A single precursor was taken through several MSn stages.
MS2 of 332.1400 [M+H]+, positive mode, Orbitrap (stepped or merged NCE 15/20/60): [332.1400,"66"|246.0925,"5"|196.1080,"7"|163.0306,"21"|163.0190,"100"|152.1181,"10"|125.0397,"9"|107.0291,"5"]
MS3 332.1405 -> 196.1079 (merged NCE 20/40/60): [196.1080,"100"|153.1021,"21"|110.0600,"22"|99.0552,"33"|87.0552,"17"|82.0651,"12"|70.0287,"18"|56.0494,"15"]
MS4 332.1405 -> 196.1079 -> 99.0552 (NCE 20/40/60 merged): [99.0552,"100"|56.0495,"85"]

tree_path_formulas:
C17H19FN3O3+ -(C8H5FO)-> C9H14N3O2+ -(C5H7NO)-> C4H7N2O+
What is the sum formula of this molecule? C17H18FN3O3
What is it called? 1-[1-(7-fluoro-1-benzofuran-4-carbonyl)piperidin-3-yl]imidazolidin-2-one
Resolved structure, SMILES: O=C(c1ccc(F)c2occc12)N1CCCC(N2CCNC2=O)C1
